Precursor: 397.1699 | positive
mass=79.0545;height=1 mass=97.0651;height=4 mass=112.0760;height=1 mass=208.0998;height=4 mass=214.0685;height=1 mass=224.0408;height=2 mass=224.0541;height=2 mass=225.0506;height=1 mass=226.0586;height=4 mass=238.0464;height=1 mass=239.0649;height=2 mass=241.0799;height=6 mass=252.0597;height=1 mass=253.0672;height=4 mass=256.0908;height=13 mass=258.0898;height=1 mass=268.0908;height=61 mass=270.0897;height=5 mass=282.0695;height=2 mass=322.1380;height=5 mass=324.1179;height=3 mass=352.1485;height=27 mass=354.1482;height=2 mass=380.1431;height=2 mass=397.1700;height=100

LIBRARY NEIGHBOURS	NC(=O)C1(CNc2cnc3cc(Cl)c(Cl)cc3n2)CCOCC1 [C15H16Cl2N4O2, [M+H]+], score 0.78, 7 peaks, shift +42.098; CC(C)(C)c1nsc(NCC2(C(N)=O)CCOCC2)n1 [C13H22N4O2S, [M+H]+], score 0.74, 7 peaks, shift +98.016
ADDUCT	[M+H]+
CANDIDATE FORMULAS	C21H24N4O2S (+1.6 ppm), C17H32O6S2 (-3.6 ppm), C20H26ClF5 (-4.3 ppm), C28H25Cl (-4.7 ppm), C14H21FN10OS (+5.5 ppm); 117 CHNOPSFCl formulas within 10 ppm
FORMULA	C21H24N4O2S
NEUTRAL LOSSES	CH3NO (formamide (or NH3 + CO)) to 352.1485
SMILES	N(CC1(C(N)=O)CCOCC1)c1ncnc2scc(-c3ccc(C)c(C)c3)c12
INSTRUMENT	Bruker timsTOF Pro 2
COLLISION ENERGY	20/40/60 eV combined
CCS	193.0
